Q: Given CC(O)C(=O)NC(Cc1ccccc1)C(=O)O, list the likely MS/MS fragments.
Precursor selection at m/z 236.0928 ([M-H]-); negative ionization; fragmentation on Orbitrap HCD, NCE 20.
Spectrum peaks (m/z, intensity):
# Product m/z  norm. int.  ion
88.0398  80  C3H6NO2-
91.0547  3  C7H7-
147.0445  13  C9H7O2-
164.0710  6  C9H10NO2-
192.1022  3  C11H14NO2-
236.0921  100  C12H14NO4-
